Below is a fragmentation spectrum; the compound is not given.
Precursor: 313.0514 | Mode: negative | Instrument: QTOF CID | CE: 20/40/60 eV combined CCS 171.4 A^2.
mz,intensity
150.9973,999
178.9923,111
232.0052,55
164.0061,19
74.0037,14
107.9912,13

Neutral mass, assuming [M-H]-: 313.0514 + 1.0073 = 314.0587 Da.
Formula: C13H10N6O2S, +0.3 ppm, RDBE 12 (one of 78 candidates at 10 ppm).
Fragment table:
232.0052 C9H4N4O2S-, loss of C4H5N2
150.9973 C6H3N2OS-, loss of C7H6N4O
Suggested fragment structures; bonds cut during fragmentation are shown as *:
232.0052 *c1noc(Cn2cnc3sccc3c2=O)n1
150.9973 *n1cnc2sccc2c1=O
The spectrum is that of 3-({3-[(1H-pyrazol-1-yl)methyl]-1,2,4-oxadiazol-5-yl}methyl)-3H,4H-thieno[2,3-d]pyrimidin-4-one, C13H10N6O2S, SMILES O=c1c2ccsc2ncn1Cc1nc(Cn2cccn2)no1.
